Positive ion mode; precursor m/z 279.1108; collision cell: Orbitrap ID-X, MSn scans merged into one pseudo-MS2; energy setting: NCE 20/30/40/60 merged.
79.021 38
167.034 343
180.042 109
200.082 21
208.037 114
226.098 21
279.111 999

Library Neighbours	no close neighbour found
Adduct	[M+Na]+
Formula	C15H16N2O2
Precursor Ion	C15H16N2NaO2+
Fragments	208.037 C11H7NNaO2+; 180.042 C10H7NNaO+; 167.034 C9H6NNaO+
Smiles	CC1CN(C(=O)COc2cccc3cccnc23)C1
